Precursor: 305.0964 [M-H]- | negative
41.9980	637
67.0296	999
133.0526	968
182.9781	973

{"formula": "C15H18N2O3S", "diagnostic_ions": "41.9980 = cyanate", "groups": "methoxy; urea; benzene ring; thiophene", "smiles": "c1ccsc1NC(=O)NCC(OC)c1cccc(OC)c1", "instrument": "Orbitrap ID-X", "collision_energy": "NCE 60"}
